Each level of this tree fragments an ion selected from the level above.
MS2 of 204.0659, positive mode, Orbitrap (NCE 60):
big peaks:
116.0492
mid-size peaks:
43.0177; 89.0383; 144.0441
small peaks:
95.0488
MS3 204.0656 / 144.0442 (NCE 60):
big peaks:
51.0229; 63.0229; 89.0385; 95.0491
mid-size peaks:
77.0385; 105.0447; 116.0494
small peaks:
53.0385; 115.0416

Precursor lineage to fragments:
C11H10NO3+, minus C2H4O2 gives C9H6NO+
ADDUCT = [M+H]+
FORMULA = C11H9NO3
SMILES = Cc1oc(-c2ccccc2)nc1C(=O)O
